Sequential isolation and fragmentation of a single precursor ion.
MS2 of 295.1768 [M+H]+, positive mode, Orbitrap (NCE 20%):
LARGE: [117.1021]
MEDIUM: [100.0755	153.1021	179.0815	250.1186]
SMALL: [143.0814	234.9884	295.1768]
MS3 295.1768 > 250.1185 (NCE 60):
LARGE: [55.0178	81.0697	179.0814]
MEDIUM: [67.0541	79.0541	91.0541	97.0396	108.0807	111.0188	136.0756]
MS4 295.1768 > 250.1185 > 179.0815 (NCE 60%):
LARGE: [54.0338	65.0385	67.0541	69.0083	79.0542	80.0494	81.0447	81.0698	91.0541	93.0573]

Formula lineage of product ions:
C14H23N4O3+ -(C2H7N)-> C12H16N3O3+ -(C3H5NO)-> C9H11N2O2+
What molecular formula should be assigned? C14H22N4O3. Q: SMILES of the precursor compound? CN(C)C(=O)CCNC(=O)Nc1noc2c1CCCCC2.
